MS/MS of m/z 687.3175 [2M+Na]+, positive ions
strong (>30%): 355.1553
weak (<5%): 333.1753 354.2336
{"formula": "C17H21FN4O2", "instrument": "Bruker timsTOF Pro 2", "collision_energy": "40 eV", "ccs": "258.0"}
